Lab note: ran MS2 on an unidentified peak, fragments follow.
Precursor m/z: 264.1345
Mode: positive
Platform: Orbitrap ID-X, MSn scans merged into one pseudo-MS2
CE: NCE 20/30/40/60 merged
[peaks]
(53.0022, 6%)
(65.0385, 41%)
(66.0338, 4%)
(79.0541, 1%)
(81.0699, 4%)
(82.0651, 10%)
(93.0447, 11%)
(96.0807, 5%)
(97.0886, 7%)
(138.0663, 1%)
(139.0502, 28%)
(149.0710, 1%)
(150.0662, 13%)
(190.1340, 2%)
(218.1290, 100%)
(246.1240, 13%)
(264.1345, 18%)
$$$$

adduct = [M+H]+
formula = C13H17N3O3
smiles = Cc1ccc(C(=O)N2CCCC(C)(C(=O)O)C2)nn1
